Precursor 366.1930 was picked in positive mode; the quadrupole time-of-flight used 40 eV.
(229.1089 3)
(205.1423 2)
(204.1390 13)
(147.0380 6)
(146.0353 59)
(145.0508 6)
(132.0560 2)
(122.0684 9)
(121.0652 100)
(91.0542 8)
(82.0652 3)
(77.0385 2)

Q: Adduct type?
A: [M+H]+
Q: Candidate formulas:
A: C20H23N5O2 (+1.5 ppm), C20H31NOS2 (+2.8 ppm), C15H23F4N5O (+5.1 ppm), C17H29F2NO3S (+5.8 ppm), C15H29FN3O4P (-6.2 ppm); 42 CHNOPSFCl formulas within 10 ppm
Q: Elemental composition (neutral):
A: C20H23N5O2
Q: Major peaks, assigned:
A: 204.1390 C13H18NO+; 146.0353 C7H4N3O+; 145.0508 C7H5N4+; 121.0652 C8H9O+; 91.0542 C7H7+
Q: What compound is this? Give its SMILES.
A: c1nn2cccnc2c1C(=O)NC1CCN(Cc2cccc(OC)c2)CC1
Q: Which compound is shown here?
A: N-{1-[(3-methoxyphenyl)methyl]piperidin-4-yl}pyrazolo[1,5-a]pyrimidine-3-carboxamide
